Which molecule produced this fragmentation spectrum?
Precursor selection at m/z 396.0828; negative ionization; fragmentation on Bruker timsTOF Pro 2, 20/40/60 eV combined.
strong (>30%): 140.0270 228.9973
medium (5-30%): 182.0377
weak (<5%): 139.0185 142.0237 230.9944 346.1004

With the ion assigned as [M-H]-, the free molecule has mass 396.0828 + 1.0073 = 397.0901.
Accurate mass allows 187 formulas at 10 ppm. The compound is C22H20ClNO2S (-0.6 ppm, 13 rings plus double bonds).
What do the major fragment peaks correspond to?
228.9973 C9H8ClNO2S-, loss of C13H11
182.0377 C9H9ClNO-, loss of C13H10OS
140.0270 C7H7ClN-, loss of C15H12O2S
Substructures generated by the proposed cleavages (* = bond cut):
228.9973 *S(=O)CC(=O)Nc1ccc(Cl)cc1C
182.0377 *CC(=O)Nc1ccc(Cl)cc1C
140.0270 *Nc1ccc(Cl)cc1C
The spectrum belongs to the C22H20ClNO2S compound Cc1cc(Cl)ccc1NC(=O)CS(=O)C(c1ccccc1)c1ccccc1.
